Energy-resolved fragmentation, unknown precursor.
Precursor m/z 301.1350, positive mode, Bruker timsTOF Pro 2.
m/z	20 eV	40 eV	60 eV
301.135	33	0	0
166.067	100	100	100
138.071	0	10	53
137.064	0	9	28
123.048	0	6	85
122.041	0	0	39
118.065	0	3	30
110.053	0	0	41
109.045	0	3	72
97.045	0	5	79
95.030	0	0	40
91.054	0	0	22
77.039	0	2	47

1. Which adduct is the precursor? [M+H-H2O]+
2. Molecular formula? C17H19FN2O3
3. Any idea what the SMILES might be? COc1ccc(NC(=O)c2ccc(N(C)C)cc2F)cc1CO
